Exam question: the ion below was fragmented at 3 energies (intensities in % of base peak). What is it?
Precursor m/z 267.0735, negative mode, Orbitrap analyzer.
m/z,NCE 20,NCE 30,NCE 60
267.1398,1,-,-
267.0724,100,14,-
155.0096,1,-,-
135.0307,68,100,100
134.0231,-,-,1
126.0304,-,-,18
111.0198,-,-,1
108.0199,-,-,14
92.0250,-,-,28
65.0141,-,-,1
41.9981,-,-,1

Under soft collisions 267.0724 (C10H11N4O5-) leads; under hard collisions 135.0307 (C5H3N4O-) leads.
Question: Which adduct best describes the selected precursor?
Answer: [M-H]-
Question: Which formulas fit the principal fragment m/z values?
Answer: 135.0307 C5H3N4O-
Question: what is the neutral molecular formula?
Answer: C10H12N4O5
Question: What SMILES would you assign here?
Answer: O=c1nc[nH]c2c1ncn2C1OC(CO)C(O)C1O
Question: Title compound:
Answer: inosine
Question: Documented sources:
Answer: Homo sapiens, Fritillaria thunbergii, Escherichia coli, Caenorhabditis elegans and 9 more
